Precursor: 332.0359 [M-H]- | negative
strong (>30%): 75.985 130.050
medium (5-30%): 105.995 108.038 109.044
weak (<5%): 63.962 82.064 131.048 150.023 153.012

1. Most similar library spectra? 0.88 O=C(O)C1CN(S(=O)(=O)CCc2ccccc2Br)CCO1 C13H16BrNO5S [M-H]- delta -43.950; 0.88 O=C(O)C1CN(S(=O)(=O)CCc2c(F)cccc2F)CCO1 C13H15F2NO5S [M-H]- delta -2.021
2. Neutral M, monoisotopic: 333.0438
3. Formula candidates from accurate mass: C7H8F5N7OS (+0.2 ppm), C10H14ClF2NO7 (+1.5 ppm), C13H16ClNO5S (-1.8 ppm), C9H11F4N3O4S (+7.6 ppm); 90 CHNOPSFCl formulas within 10 ppm
4. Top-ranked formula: C13H16ClNO5S
5. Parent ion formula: C13H15ClNO5S-
6. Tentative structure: O=C(O)C1CN(S(=O)(=O)CCc2cccc(Cl)c2)CCO1
7. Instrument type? Bruker timsTOF Pro 2
8. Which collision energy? 60 eV
9. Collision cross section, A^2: 180.7
